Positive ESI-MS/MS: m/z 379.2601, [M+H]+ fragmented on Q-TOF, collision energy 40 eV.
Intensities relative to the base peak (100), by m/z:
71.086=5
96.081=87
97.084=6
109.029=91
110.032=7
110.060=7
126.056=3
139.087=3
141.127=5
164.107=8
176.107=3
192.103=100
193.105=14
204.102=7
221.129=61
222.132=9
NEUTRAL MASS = 378.2519
PRECURSOR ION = C21H35N2O4+
FRAGMENTS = 192.103 C11H14NO2+, 109.029 C6H5O2+, 96.081 C6H10N+
FORMULA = C21H34N2O4
RDBE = 6
GROUPS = amide, alcohol, piperidine, furan
SMILES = CCC(CC(=O)N1CCC(O)(CNC(=O)c2occc2C)CC1)C(C)(C)C
